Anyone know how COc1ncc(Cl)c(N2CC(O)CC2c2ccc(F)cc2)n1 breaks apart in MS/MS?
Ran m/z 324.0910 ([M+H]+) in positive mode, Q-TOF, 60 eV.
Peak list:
strong (above 30% of base peak): 146.0524 127.0564 116.0141 143.0004 115.0071 145.0185 144.0086
Collision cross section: 167.8
